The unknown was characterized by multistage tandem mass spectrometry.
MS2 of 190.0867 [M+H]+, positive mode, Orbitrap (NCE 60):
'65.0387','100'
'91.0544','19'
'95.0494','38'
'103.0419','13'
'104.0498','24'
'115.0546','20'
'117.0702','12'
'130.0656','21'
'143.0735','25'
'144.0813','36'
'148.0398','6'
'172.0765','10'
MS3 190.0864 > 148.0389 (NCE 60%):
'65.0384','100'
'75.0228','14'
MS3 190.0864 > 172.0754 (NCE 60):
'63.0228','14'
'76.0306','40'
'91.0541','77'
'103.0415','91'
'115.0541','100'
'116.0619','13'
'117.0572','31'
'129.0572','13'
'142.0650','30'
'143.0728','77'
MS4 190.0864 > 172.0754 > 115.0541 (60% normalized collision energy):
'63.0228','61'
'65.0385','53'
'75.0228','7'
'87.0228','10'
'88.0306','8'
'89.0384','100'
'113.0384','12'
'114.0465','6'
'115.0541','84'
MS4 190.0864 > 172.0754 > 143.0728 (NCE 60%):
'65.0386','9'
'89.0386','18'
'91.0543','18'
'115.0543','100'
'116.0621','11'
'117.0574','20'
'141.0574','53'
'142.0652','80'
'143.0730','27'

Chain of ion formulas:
C11H12NO2+ -(C3H6)-> C8H6NO2+
C11H12NO2+ -(H2O)-> C11H10NO+ -(C2H3NO)-> C9H7+
C11H12NO2+ -(H2O)-> C11H10NO+ -(CHO)-> C10H9N+
Question: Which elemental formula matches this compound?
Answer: C11H11NO2
Question: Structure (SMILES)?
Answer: c1cc(N2CC=CC2)ccc1C(=O)O
